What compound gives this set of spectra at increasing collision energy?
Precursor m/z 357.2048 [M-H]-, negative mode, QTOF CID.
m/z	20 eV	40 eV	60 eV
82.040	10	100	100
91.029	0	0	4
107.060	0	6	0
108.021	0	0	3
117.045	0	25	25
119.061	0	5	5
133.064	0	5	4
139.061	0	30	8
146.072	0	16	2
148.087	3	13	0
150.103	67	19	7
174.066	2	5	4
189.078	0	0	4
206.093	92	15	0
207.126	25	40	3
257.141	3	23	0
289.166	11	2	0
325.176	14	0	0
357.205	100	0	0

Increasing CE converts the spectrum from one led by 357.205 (C18H25N6O2-) to one led by 82.040 (C3H4N3-).
FORMULA	C18H26N6O2
SMILES	COC1CC(c2ncc[nH]2)N(CC(=O)Nc2ccnn2C2CCCC2)C1
